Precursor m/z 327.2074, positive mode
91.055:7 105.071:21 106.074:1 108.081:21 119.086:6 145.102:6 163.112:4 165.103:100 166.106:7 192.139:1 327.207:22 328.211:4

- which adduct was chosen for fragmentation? [M+H]+
- Molecular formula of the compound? C20H26N2O2
- Precursor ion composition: C20H27N2O2+
- Annotated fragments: 165.103 C9H13N2O+; 145.102 C11H13+; 108.081 C7H10N+; 105.071 C8H9+; 91.055 C7H7+
- Which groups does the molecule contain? amide, alcohol, secondary amine, benzene ring
- Best-matching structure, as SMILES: Cc1cccc(NC(=O)CNC(c2ccccc2)C(C)(C)CO)c1
- Which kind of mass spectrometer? Bruker timsTOF Pro 2
- Which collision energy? 20 eV
- Collision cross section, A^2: 180.7
